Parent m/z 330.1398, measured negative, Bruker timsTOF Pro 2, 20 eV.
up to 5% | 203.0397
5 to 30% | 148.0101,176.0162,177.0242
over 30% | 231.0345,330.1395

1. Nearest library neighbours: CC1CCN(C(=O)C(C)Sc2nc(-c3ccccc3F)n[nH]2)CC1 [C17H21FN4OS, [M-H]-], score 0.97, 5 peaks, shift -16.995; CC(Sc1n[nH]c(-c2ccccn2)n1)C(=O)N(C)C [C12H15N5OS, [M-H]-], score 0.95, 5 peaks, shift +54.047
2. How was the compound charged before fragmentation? [M-H]-
3. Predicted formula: C16H21N5OS
4. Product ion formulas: 231.0345 C10H7N4OS-, 203.0397 C9H7N4S-, 177.0242 C7H5N4S-
5. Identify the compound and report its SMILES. CC1CCN(C(=O)C(C)Sc2n[nH]c(-c3ccccn3)n2)CC1
